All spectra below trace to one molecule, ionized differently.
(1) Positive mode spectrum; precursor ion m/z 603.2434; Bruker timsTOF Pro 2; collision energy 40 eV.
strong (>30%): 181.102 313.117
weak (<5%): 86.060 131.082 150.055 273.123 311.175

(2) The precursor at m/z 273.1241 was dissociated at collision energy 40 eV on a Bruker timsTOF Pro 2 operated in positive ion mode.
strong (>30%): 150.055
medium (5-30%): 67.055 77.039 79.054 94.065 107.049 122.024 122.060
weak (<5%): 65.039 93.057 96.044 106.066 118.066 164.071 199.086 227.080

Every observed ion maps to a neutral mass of 290.1271 from 603.2434 as [2M+Na]+; 290.1274 from 273.1241 as [M+H-H2O]+.
Formula	C15H18N2O4
Fragments	from the [M+H-H2O]+ precursor, 150.055 C8H8NO2+; 122.060 C7H8NO+; 94.065 C6H8N+; 79.054 C6H7+; 77.039 C6H5+
Smiles	c1oc(C2CCC2)nc1C(=O)NC1CC1C1CC1C(=O)O
